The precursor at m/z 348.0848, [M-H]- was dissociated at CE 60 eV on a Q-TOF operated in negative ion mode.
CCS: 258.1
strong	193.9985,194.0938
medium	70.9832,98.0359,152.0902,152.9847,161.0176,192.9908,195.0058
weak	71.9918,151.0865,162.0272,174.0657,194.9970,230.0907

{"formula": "C16H19N3O2S2", "name": "N-[4-(5-methylthiophen-2-yl)-1,3-thiazol-2-yl]-2-(2-oxoazepan-1-yl)acetamide", "smiles": "Cc1ccc(-c2csc(NC(=O)CN3CCCCCC3=O)n2)s1"}
